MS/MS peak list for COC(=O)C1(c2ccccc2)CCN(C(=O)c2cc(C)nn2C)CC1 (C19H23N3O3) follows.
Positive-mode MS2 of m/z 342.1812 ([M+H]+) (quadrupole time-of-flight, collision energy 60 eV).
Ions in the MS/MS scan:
mz = [143.0860,128.0625,127.0549,123.0556,115.0546,109.0764,91.0542,81.0455];
intensity = [10.1,67.2,12.5,100.0,27.4,8.3,10.2,12.5];
Ion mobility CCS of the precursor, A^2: 187.4
